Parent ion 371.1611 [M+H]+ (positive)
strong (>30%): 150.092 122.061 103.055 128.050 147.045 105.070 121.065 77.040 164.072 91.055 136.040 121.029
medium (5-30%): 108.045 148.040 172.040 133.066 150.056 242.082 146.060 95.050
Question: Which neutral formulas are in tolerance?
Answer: C10H23FN8O4S (-2.4 ppm), C20H22N2O5 (+2.6 ppm), C15H20F2N6O3 (-7.2 ppm), C14H27FN2O6S (-9.6 ppm); 85 CHNOPSFCl formulas within 10 ppm
Question: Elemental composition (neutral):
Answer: C20H22N2O5
Question: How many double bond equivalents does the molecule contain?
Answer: 11
Question: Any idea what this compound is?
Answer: 4-[3-acetamido-3-(2-ethoxyphenyl)propanamido]benzoic acid
Question: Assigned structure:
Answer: CCOc1ccccc1C(CC(=O)Nc1ccc(C(=O)O)cc1)NC(C)=O
Question: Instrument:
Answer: Bruker timsTOF Pro 2
Question: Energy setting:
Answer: 60 eV
Question: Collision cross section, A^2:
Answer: 194.8
